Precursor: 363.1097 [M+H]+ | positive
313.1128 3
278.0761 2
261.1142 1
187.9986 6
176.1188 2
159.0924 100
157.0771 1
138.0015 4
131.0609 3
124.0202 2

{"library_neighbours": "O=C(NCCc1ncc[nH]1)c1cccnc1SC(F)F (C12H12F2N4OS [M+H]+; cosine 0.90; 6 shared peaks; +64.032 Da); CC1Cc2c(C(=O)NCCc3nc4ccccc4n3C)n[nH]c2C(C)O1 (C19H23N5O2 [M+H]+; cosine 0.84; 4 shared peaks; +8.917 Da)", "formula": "C17H16F2N4OS", "precursor_ion": "C17H17F2N4OS+", "fragments": "313.1128 C16H17N4OS+, 187.9986 C7H4F2NOS+, 138.0015 C6H4NOS+", "name": "N-[3-(1H-1,3-benzodiazol-2-yl)propyl]-2-[(difluoromethyl)sulfanyl]pyridine-3-carboxamide", "smiles": "c12ccccc1[nH]c(CCCNC(=O)c1cccnc1SC(F)F)n2", "instrument": "Bruker timsTOF Pro 2", "collision_energy": "40 eV", "ccs": "183.8"}
